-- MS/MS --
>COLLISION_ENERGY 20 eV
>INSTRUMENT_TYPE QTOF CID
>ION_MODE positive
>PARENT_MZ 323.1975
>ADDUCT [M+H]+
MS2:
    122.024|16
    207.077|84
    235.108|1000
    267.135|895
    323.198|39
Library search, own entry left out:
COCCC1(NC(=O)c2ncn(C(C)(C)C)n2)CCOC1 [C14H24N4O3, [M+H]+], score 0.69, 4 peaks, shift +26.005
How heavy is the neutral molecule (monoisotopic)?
322.1893
Candidate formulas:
C17H26N2O4 (+3.0 ppm), C15H28F2N2OS (+3.7 ppm), C10H23FN8O3 (+7.8 ppm); 24 CHNOPSFCl formulas within 10 ppm
What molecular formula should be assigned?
C17H26N2O4
Interpreted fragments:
267.135 C13H19N2O4+, 235.108 C12H15N2O3+, 207.077 C10H11N2O3+
Anyone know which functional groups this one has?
amide; methoxy; pyridine; morpholine
Translate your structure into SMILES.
CCC(C)Oc1cc(C(=O)N2CCOCC2CCOC)ccn1
